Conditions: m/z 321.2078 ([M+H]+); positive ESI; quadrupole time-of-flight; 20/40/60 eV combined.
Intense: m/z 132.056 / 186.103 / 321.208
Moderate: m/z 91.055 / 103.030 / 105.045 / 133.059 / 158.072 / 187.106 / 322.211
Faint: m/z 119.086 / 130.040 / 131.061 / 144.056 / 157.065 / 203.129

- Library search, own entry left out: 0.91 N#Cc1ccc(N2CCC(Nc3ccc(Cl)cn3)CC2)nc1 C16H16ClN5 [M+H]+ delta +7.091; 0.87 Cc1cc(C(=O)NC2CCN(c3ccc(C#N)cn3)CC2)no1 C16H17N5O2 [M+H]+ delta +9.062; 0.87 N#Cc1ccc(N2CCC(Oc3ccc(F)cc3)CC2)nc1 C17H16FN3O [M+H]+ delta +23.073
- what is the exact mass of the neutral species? 320.2001
- Which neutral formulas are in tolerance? C20H24N4 (+1.3 ppm), C12H25F5N4 (+1.8 ppm), C13H29N4O3P (+8.7 ppm); 18 CHNOPSFCl formulas within 10 ppm
- Which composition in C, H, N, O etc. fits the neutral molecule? C20H24N4
- Inferred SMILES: CC(CNC1CCN(c2ccc(C#N)cn2)CC1)c1ccccc1
- Best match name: 6-{4-[(2-phenylpropyl)amino]piperidin-1-yl}pyridine-3-carbonitrile
